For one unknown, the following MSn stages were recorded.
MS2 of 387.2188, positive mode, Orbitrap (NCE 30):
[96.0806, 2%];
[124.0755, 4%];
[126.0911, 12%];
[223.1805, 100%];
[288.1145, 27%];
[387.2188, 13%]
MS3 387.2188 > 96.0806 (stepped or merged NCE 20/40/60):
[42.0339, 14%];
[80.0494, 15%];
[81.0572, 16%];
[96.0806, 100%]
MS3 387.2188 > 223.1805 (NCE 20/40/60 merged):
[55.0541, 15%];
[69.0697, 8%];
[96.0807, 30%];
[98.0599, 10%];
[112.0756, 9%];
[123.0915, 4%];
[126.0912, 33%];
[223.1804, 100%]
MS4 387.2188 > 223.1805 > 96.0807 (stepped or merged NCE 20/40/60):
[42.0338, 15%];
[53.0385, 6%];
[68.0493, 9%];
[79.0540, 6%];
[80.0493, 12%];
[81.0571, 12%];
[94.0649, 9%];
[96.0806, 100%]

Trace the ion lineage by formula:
C21H28FN4O2+ -(C15H18FN3O2)-> C6H10N+
C21H28FN4O2+ -(C8H5FN2O)-> C13H23N2O+ -(C7H13NO)-> C6H10N+
How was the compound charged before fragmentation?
[M+H]+
Determine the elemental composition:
C21H27FN4O2
Which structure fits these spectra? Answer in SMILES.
O=C(NC1CCCCC1)C1CCN(Cc2noc(-c3ccc(F)cc3)n2)CC1
